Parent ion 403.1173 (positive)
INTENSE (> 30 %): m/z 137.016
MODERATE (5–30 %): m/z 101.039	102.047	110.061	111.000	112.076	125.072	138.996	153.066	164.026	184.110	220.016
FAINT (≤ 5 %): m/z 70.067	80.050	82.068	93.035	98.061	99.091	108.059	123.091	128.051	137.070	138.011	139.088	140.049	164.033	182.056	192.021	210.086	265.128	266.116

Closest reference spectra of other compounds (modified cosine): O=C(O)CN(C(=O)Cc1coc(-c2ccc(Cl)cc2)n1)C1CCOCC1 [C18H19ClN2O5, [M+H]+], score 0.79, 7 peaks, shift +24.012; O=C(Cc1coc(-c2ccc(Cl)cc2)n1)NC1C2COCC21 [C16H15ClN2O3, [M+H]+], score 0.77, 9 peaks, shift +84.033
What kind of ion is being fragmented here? [M+H]+
Monoisotopic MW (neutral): 402.1095
Possible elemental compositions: C9H23Cl2F3N8S (+1.2 ppm), C19H19ClN4O4 (+1.3 ppm), C10H18ClF3N10S (+5.7 ppm), C17H18ClF3N4O2 (+7.4 ppm); 198 CHNOPSFCl formulas within 10 ppm
Molecular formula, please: C19H19ClN4O4
Which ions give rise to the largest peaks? 164.026 C9H7ClN+; 125.072 C6H9N2O+; 112.076 C6H10NO+; 111.000 C6H4Cl+; 110.061 C6H8NO+
Top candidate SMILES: CN1C(=O)NC2(CCN(C(=O)Cc3coc(-c4ccc(Cl)cc4)n3)CC2)C1=O
Instrument: Bruker timsTOF Pro 2
CE: 60 eV
Collision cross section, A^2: 199.5
